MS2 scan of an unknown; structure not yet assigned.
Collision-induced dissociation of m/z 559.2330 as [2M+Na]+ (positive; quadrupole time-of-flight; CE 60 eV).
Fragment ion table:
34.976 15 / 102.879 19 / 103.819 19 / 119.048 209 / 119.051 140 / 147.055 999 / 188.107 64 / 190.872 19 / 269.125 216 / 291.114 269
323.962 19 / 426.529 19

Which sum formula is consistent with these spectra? C16H16N2O2
Output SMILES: CCc1cccc(OCCn2cccc(C#N)c2=O)c1
